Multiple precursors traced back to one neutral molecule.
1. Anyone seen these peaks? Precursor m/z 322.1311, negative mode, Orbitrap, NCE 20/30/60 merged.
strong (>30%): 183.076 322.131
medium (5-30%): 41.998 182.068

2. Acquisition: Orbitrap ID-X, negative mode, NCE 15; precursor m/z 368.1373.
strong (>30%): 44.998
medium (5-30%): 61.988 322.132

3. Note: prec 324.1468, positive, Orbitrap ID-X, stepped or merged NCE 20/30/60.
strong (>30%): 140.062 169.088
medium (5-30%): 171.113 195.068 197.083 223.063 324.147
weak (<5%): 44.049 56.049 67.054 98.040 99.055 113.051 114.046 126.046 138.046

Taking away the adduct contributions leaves 323.1384 from 322.1311 as [M-H]-; 323.1391 from 368.1373 as [M+HCOO]-; 323.1395 from 324.1468 as [M+H]+.
What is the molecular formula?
C14H18FN5O3
Assign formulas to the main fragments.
from the [M+HCOO]- precursor, 322.132 C14H17FN5O3-
Compound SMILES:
O=C(NC1CCOCC1)N1CCN(c2ncc(F)cn2)C(=O)C1
